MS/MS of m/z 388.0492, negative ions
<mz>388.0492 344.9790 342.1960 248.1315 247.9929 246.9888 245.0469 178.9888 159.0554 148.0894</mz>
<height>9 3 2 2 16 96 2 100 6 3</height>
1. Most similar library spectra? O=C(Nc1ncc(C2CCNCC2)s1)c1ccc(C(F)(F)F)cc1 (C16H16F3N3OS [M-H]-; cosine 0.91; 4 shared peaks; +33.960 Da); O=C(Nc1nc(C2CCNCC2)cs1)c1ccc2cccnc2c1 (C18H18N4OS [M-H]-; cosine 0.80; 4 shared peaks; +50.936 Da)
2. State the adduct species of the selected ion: [M-H]-
3. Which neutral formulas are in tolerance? C13H14Cl2FN7O2 (-1.4 ppm), C16H15ClF3N3OS (-3.0 ppm), C10H19F4NO6S2 (-6.5 ppm), C17H16N3O4PS (-8.8 ppm), C9H18ClFN7O3PS (-9.6 ppm); 179 CHNOPSFCl formulas within 10 ppm
4. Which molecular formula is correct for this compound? C16H15ClF3N3OS
5. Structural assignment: C1CC(c2cnc(NC(=O)c3cc(C(F)(F)F)ccc3Cl)s2)CCN1
6. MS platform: Bruker timsTOF Pro 2
7. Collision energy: 40 eV
8. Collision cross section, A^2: 192.0
